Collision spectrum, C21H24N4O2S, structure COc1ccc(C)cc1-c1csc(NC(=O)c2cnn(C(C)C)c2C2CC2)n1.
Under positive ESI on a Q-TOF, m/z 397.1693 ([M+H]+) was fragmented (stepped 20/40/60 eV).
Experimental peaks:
Product m/z: 80.050 107.061 108.045 135.056 149.108 177.103 397.170
Relative: 0.34 0.80 0.02 0.62 0.12 1.00 0.81
assignment: - [C6H7N2+] - [C7H7N2O+] [C9H13N2+] [C10H13N2O+] [C21H25N4O2S+]
Collision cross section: 199.9
